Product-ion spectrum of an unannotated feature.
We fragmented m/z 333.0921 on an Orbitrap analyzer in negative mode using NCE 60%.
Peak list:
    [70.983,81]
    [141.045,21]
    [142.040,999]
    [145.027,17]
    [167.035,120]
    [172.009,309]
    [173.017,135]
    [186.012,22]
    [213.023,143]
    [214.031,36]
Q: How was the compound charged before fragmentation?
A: [M-H]-
Q: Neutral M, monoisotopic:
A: 334.1001
Q: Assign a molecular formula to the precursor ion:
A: C17H13N6S-
Q: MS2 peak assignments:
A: 213.023 C10H5N4S-; 173.017 C9H5N2S-; 172.009 C9H4N2S-
Q: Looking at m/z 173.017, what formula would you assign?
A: C9H5N2S-
Q: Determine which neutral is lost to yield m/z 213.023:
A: C7H8N2
Q: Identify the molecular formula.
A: C17H14N6S
Q: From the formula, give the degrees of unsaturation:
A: 14
Q: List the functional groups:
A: benzene ring, thiazole
Q: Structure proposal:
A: c1ccc(CNc2nc(-c3cccc(-n4cnnn4)c3)cs2)cc1
